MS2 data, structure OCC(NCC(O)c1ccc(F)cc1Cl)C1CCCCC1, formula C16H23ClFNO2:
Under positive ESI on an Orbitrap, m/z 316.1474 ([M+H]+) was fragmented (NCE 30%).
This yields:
67.054(13) [C5H7+]  81.070(2) [C6H9+]  83.086(4) [C6H11+]  109.101(19) [C8H13+]
136.056(4) [C8H7FN+]  144.139(7) [C8H18NO+]  157.022(3) [C8H7ClF+]  172.033(100) [C8H8ClFN+]
173.017(7) [C8H7ClFO+]  216.059(3) [C10H12ClFNO+]  298.138(19) [C16H22ClFNO+]  316.148(4) [C16H24ClFNO2+]
